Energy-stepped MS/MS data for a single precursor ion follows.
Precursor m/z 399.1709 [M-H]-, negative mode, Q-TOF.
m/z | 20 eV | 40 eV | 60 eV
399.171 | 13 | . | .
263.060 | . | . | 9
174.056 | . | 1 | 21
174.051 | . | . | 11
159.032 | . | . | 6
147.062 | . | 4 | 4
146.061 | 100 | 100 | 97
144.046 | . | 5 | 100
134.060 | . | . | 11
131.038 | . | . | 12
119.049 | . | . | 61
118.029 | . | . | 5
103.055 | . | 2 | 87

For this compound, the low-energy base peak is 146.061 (C9H8NO-) and the high-energy base peak is 144.046 (C9H6NO-).
FRAGMENTS: 174.056 C10H8NO2-; 146.061 C9H8NO-; 144.046 C9H6NO-; 134.060 C8H8NO-; 131.038 C8H5NO-; 119.049 C8H7O-; 103.055 C8H7-
FORMULA: C25H24N2O3
SMILES: CC(NC(=O)C1CNC(=O)c2ccccc21)c1cccc(OCc2ccccc2)c1
